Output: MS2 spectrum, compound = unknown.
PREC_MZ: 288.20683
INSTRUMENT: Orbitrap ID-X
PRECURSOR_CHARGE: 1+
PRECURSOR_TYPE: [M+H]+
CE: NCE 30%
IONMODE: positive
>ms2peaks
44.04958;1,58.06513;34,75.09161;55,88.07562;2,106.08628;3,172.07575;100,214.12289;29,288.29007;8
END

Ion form [M+H]+; neutral M computed as 288.20683 - 1.0073 = 287.1996.
The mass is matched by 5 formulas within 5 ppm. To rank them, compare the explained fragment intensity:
C7H23F2N9O +0.7 ppm, 99%
C17H25N3O -0.7 ppm, 99%
C14H26FN3O2 -4.7 ppm, 43%
Coverage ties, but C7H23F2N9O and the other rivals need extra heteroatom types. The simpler C17H25N3O is right (-0.7 ppm; RDBE 7).
Annotated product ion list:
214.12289 C14H16NO+, loss of C3H10N2
172.07575 C11H10NO+, loss of C6H16N2
75.09161 C3H11N2+, loss of C14H15NO
58.06513 C3H8N+, loss of C14H18N2O
Likely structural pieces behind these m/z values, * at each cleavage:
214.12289 *Cc1c[nH]cc1-c1ccc(OC(C)C)cc1
172.07575 *Cc1c[nH]cc1-c1ccc(O*)cc1
75.09161 *N(C)CCN
Any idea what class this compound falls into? Substituted pyrroles
Structure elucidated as CC(C)Oc1ccc(-c2c[nH]cc2CN(C)CCN)cc1; its formula is C17H25N3O.
